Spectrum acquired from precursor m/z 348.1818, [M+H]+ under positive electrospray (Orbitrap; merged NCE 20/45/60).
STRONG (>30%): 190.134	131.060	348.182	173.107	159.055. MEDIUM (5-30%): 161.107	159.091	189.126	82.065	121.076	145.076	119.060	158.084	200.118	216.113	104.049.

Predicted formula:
C20H21N5O
Compound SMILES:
O=C(Cc1[nH]nc2ccccc12)N1Cc2ncccc2N2CCCC2C1
